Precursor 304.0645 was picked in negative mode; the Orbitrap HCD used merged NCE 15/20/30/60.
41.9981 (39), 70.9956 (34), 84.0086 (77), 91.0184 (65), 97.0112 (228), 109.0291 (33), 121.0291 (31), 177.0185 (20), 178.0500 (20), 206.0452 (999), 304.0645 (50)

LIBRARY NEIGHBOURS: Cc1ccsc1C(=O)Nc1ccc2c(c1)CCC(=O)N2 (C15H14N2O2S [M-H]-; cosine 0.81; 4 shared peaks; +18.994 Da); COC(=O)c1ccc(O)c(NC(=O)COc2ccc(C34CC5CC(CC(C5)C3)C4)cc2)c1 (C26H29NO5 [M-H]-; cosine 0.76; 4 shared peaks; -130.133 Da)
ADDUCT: [M-H]-
NEUTRAL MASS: 305.0722
CANDIDATE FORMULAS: C10H13ClF5N3 (-0.1 ppm), C15H15NO4S (-1.3 ppm), C6H14F3N7S2 (+4.4 ppm); 25 CHNOPSFCl formulas within 5 ppm
FORMULA: C15H15NO4S
FRAGMENTS: 206.0452 C10H8NO4-, 97.0112 C5H5S-, 91.0184 C6H3O-, 84.0086 C3H2NO2-, 41.9981 CNO-
DIAGNOSTIC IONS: 41.9981 = cyanate
SMILES: Cc1ccsc1C(O)CNC(=O)c1ccc2c(c1)OCO2
